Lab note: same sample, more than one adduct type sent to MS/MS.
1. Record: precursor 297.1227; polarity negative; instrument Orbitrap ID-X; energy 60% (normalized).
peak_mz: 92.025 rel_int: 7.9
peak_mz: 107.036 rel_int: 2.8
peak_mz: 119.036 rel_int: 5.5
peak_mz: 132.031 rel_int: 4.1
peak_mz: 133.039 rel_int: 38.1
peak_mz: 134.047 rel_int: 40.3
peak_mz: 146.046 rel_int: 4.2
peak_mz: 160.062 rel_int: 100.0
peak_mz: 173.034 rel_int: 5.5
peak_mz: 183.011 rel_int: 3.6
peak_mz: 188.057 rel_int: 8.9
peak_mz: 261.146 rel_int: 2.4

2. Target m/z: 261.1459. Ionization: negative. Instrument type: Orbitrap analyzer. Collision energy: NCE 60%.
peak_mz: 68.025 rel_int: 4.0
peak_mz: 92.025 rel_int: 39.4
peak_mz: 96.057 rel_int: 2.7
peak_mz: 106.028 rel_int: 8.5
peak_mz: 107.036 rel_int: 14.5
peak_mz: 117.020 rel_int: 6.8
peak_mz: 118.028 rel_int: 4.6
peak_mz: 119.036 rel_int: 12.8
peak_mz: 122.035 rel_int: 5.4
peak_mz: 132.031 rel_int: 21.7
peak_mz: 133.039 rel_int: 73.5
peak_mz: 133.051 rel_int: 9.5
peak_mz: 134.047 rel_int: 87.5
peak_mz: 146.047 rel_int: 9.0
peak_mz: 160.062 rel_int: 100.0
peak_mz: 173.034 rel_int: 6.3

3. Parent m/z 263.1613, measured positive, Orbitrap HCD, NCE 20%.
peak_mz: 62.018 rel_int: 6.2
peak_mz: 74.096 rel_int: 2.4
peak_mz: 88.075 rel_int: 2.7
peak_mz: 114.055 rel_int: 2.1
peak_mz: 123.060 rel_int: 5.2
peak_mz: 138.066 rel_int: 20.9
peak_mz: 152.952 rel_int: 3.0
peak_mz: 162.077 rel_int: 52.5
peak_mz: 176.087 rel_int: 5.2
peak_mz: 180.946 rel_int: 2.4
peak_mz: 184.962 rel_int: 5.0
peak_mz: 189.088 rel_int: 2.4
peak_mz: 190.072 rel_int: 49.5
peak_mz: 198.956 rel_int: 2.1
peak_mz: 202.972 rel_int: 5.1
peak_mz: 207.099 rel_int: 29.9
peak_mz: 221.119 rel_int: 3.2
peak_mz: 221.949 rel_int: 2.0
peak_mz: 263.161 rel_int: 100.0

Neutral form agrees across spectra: 262.1533 from 297.1227 as [M+Cl]-, 262.1532 from 261.1459 as [M-H]-, 262.1540 from 263.1613 as [M+H]+.
formula	C12H18N6O
fragments	from the [M+H]+ precursor, 207.099 C8H11N6O+; 190.072 C8H8N5O+; 162.077 C7H8N5+
smiles	CC(C)(C)NC(=O)C(C)Nc1ncnc2nc[nH]c12
